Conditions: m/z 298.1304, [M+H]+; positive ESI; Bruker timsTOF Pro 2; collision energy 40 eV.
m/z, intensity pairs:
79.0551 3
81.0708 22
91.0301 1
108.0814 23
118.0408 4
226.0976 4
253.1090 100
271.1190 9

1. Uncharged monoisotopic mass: 297.1226
2. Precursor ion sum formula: C15H16N5O2+
3. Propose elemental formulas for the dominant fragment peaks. 271.1190 C14H15N4O2+; 253.1090 C14H13N4O+; 226.0976 C13H12N3O+; 118.0408 C6H4N3+; 108.0814 C7H10N+; 81.0708 C6H9+
4. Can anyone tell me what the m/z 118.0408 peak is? C6H4N3+
5. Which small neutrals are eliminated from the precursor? CHN (hydrogen cyanide) to 271.1190, CH3NO (formamide (or NH3 + CO)) to 253.1090
6. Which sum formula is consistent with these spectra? C15H15N5O2
7. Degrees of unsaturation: 11
8. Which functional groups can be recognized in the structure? amide, nitrile, pyridine
9. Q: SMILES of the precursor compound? N#CC1(c2nc(-c3ccc(C(N)=O)nc3)no2)CCCCC1
